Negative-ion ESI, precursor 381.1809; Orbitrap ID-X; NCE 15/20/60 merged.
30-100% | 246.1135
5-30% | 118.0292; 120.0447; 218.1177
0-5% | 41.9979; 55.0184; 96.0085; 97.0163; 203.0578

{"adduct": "[M-H]-", "formula": "C22H26N2O4", "groups": "amide, lactam, methoxy, benzene ring", "name": "1-(4-methoxyphenyl)-5-oxo-N-[(4-propoxyphenyl)methyl]pyrrolidine-3-carboxamide", "smiles": "CCCOc1ccc(CNC(=O)C2CC(=O)N(c3ccc(OC)cc3)C2)cc1"}
